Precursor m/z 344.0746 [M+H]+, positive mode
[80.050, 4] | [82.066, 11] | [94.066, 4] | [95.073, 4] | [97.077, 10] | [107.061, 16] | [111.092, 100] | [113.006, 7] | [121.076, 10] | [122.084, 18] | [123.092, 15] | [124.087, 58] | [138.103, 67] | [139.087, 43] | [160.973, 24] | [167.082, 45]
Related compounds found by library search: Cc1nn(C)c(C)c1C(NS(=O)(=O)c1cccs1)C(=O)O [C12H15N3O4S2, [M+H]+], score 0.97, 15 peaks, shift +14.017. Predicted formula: C13H17N3O4S2. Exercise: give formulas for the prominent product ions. 167.082 C8H11N2O2+; 139.087 C7H11N2O+; 138.103 C7H12N3+; 124.087 C6H10N3+; 111.092 C6H11N2+. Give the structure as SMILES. Cc1ccsc1S(=O)(=O)NC(C(=O)O)c1c(C)nn(C)c1C. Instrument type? Bruker timsTOF Pro 2. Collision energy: 40 eV. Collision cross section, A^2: 174.2.
